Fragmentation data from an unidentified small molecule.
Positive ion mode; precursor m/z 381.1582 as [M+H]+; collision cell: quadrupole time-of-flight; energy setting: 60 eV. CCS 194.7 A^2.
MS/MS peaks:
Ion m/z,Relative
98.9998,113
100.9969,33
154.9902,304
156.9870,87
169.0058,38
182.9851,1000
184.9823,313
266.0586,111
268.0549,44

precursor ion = C19H26ClN2O4+
formula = C19H25ClN2O4
rdbe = 8
name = 4-{[1-(7-chloro-1,3-dioxaindane-5-carbonyl)pyrrolidin-2-yl]methyl}-2,6-dimethylmorpholine
smiles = CC1CN(CC2CCCN2C(=O)c2cc(Cl)c3c(c2)OCO3)CC(C)O1
